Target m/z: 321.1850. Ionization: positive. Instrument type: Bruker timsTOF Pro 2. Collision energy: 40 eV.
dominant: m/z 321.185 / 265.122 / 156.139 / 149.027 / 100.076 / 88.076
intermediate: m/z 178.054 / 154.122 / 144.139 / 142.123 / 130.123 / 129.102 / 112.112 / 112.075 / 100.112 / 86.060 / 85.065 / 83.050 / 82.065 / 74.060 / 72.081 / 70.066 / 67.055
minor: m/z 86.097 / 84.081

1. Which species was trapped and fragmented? [M+H]+
2. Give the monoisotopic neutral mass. 320.1770
3. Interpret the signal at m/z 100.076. C5H10NO+
4. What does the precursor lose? C4H8 (butene) to 265.122
5. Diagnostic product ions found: 100.076 = methylene-morpholinium
6. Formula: C14H28N2O4S
7. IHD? 2
8. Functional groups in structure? tertiary amine, sulfonamide, morpholine
9. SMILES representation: CC(C)CN1CCOC(CNS(=O)(=O)CC2CCOC2)C1
